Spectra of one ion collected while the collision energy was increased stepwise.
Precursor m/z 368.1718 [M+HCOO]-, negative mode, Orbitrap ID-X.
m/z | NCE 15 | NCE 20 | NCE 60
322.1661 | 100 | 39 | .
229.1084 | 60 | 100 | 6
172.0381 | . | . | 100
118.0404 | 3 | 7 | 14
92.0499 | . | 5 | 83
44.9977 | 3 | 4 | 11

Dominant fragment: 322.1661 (C18H20N5O-) at low energy, 172.0381 (C8H4N4O-) at high energy.
{"fragments": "322.1661 C18H20N5O-; 229.1084 C12H13N4O-; 172.0381 C8H4N4O-; 118.0404 C6H4N3-; 92.0499 C6H6N-", "formula": "C18H21N5O", "smiles": "CC(C)CC(NC(=O)Nc1ccccc1)c1nnc2ccccn12"}
